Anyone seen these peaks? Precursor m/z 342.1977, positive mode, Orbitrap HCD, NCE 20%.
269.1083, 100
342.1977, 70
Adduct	[M+H]+
Candidate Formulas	C20H24FN3O (+0.2 ppm), C11H27N5O7 (-1.8 ppm), C17H25F2N3O2 (-3.1 ppm), C15H24F5N3 (+4.1 ppm), C13H21F2N9 (+4.8 ppm); 15 CHNOPSFCl formulas within 5 ppm
Formula	C20H24FN3O
Smiles	CCN(CC)CCN1C(=O)c2ccccc2NC1c1cccc(F)c1
